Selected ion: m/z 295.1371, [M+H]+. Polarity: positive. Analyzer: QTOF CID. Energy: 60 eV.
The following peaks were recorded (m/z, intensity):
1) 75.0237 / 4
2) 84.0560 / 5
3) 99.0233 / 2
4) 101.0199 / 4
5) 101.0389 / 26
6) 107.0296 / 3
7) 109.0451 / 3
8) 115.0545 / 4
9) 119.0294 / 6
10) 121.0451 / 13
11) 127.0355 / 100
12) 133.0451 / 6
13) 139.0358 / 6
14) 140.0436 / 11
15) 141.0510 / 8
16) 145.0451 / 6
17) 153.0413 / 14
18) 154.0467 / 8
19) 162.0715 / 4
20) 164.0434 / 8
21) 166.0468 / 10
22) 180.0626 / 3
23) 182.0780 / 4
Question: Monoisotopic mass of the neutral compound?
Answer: 294.1292
Question: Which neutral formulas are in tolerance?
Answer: C14H16F2N4O (+2.1 ppm), C14H19FN4S (-5.5 ppm), C17H15FN4 (+5.9 ppm), C9H16F6N4 (+6.5 ppm); 25 CHNOPSFCl formulas within 10 ppm
Question: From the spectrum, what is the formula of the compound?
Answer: C14H16F2N4O
Question: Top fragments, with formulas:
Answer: 127.0355 C7H5F2+; 121.0451 C8H6F+; 101.0389 C8H5+
Question: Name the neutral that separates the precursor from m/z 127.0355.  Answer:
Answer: C7H12N4O
Question: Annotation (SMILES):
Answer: Cn1nncc1CN1CCOC(c2ccc(F)cc2F)C1
Question: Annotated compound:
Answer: 2-(2,4-difluorophenyl)-4-[(1-methyl-1H-1,2,3-triazol-5-yl)methyl]morpholine
